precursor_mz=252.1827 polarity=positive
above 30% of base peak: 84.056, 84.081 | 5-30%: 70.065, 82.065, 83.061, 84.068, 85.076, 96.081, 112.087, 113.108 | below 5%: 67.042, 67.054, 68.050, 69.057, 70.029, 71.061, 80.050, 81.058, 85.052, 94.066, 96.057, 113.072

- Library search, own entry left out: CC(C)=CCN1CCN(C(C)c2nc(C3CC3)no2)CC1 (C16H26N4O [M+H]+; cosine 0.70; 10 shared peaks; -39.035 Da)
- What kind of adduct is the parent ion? [M+H]+
- Neutral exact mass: 251.1746
- Formula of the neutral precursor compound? C12H21N5O
- Major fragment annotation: 113.108 C6H13N2+; 84.081 C5H10N+; 84.056 C3H6N3+
- Can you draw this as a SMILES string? CCC1C(=O)NCCN1Cc1c(C)nnn1CC
- Which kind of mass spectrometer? Bruker timsTOF Pro 2
- Collision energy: 60 eV
- Collision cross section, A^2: 157.4
